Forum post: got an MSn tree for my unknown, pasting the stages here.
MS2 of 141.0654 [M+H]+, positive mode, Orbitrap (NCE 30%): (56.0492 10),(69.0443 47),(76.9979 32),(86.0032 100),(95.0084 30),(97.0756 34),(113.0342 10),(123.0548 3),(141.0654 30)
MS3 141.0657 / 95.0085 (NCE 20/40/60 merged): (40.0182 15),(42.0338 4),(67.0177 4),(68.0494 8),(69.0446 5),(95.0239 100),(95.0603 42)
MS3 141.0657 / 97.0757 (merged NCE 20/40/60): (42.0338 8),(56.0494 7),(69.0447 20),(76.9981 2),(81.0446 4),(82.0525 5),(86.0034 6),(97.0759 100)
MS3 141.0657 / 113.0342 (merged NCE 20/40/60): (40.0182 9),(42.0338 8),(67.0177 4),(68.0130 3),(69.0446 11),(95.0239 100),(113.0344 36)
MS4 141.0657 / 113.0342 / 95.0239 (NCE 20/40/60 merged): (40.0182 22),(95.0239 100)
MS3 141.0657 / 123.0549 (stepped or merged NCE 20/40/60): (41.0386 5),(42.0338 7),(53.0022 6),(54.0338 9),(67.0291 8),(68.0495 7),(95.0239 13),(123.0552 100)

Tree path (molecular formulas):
C6H9N2O2+, minus CO2 gives C5H9N2+
C6H9N2O2+, minus C2H4 gives C4H5N2O2+, minus H2O gives C4H3N2O+
C6H9N2O2+, minus H2O gives C6H7N2O+
FORMULA	C6H8N2O2
SMILES	CCc1[nH]ncc1C(=O)O
